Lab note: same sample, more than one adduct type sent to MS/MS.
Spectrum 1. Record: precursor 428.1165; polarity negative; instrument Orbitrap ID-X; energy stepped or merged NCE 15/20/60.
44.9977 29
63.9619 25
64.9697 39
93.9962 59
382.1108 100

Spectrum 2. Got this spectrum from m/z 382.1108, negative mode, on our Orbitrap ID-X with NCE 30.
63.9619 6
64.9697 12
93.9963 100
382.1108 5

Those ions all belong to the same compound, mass 383.1183 from 428.1165 as [M+HCOO]-; 383.1181 from 382.1108 as [M-H]-.
Molecular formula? C16H22ClN5O2S
Which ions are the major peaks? from the [M+HCOO]- precursor, 382.1108 C16H21ClN5O2S-, 93.9962 CH4NO2S-, 64.9697 HO2S-, 63.9619 O2S-
Which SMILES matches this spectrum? N1(Cc2nnc(-c3ccc(Cl)cc3)n2C)CCC(S(=O)(=O)NC)CC1
